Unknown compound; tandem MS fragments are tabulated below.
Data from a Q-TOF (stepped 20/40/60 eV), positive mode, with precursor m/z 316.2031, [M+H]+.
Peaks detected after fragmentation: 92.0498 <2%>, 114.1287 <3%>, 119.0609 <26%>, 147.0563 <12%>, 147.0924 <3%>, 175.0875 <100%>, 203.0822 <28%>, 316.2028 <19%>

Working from [M+H]+: M = 316.2031 - 1.0073 = 315.1958 Da.
There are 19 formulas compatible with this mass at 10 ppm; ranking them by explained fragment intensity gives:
C18H25N3O2 +3.6 ppm, 100%
C13H26ClN7 +6.4 ppm, 83%
C8H23F2N9O2 +4.9 ppm, 77%
Fragment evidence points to C18H25N3O2; deviation +3.6 ppm, 8 rings plus double bonds.
Sub-formulas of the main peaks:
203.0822 C11H11N2O2+, loss of C7H15N
175.0875 C10H11N2O+, loss of C8H15NO
147.0563 C8H7N2O+, loss of C10H19NO
119.0609 C7H7N2+, loss of C11H19NO2
114.1287 C7H16N+, loss of C11H10N2O2
The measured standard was 1-ethyl-3-{2-oxo-2-[2-(propan-2-yl)pyrrolidin-1-yl]ethyl}-2,3-dihydro-1H-1,3-benzodiazol-2-one (C18H25N3O2), SMILES CCn1c(=O)n(CC(=O)N2CCCC2C(C)C)c2ccccc21.
